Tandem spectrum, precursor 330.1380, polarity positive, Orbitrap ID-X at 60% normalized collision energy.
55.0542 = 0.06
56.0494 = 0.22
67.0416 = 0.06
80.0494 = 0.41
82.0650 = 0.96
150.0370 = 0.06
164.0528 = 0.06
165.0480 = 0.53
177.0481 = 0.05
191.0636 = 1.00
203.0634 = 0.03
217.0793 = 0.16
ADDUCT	[M+H]+
FORMULA	C16H19N5OS
PRECURSOR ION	C16H20N5OS+
RDBE	10
SMILES	c1(N2CCN(Cc3nnc(C)o3)CC2)nc2c(C)cccc2s1
NAME	4-methyl-2-{4-[(5-methyl-1,3,4-oxadiazol-2-yl)methyl]piperazin-1-yl}-1,3-benzothiazole
